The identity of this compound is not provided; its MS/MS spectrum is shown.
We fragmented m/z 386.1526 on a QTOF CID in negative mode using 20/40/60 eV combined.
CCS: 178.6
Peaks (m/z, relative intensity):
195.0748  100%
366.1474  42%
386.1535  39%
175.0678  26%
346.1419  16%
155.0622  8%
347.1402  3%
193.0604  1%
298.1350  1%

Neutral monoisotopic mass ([M-H]-): 386.1526 + 1.0073 = 387.1599 Da
Against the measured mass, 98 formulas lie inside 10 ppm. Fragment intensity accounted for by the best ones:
C13H22FN9O2S -0.6 ppm, 92%
C18H24F3N3OS +1.7 ppm, 99%
C8H22F5N9OS +2.7 ppm, 99%
C18H27FNO5P -3.1 ppm, 92%
C18H27F2N3S2 -4.1 ppm, 98%
In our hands C18H24F3N3OS and C8H22F5N9OS covered the product ions equally; we went with C18H24F3N3OS (+1.7 ppm, RDBE 7).
Going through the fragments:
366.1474 C18H22F2N3OS-, loss of hydrogen fluoride (FH)
346.1419 C18H21FN3OS-, loss of F2H2
175.0678 C10H8FN2-, loss of C8H15F2NOS
Note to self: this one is CSC1CCCC(NC(=O)C2CCc3nc(C)nc(C(F)(F)F)c3C2)C1, C18H24F3N3OS.
